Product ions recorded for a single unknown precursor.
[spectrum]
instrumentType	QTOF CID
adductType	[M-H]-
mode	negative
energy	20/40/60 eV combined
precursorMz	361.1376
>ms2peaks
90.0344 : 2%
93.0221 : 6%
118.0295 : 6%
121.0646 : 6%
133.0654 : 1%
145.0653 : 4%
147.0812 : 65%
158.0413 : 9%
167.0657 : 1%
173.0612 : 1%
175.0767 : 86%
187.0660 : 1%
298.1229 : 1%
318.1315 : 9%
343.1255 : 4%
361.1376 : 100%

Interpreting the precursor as [M-H]- gives M = 361.1376 + 1.0073, i.e. 362.1449 Da.
Formula: C19H20F2N2O3, +1.9 ppm, RDBE 10 (one of 92 candidates at 10 ppm).
Top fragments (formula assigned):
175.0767 C11H11O2-, loss of C8H8F2N2O
147.0812 C10H11O-, loss of C9H8F2N2O2
121.0646 C8H9O-, loss of C11H10F2N2O2
118.0295 C7H4NO-, loss of C12H15F2NO2
93.0221 C5H3NO-, loss of C14H16F2NO2
Correct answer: Cc1cc2c(cc1C)OC(C(=O)NCc1ccnc(OCC(F)F)c1)C2 with formula C19H20F2N2O3
Stereo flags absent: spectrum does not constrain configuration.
